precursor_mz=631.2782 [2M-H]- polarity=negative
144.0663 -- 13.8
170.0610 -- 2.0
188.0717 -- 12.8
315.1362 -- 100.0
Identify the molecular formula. C17H20N2O4
PRECURSOR_FORMULA: C34H39N4O8-
Structural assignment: Cn1cc(CC(=O)N2CCOC(CC(=O)O)C2)c2ccccc21
Instrument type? Bruker timsTOF Pro 2
Which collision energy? 20/40/60 eV combined
CCS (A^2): 246.4
